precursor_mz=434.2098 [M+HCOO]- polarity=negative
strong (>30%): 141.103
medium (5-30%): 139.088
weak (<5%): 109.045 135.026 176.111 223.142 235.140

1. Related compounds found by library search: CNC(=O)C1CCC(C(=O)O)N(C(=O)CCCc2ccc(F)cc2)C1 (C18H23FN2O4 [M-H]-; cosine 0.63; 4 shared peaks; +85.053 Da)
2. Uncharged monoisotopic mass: 389.2115
3. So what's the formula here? C21H28FN3O3
4. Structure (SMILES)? CC(=O)NC1CCCN(C(=O)C2CCCN(C(=O)Cc3ccc(F)cc3)C2)C1
5. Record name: N-(1-{1-[2-(4-fluorophenyl)acetyl]piperidine-3-carbonyl}piperidin-3-yl)acetamide
6. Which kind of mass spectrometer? Bruker timsTOF Pro 2
7. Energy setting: 60 eV
8. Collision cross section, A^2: 201.6
